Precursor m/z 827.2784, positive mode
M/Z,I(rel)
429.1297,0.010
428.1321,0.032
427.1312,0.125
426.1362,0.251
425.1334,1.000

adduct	[2M+Na]+
neutral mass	402.1436
formula	C21H26N2O2S2
instrument	Bruker timsTOF Pro 2
collision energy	40 eV
ccs	280.0
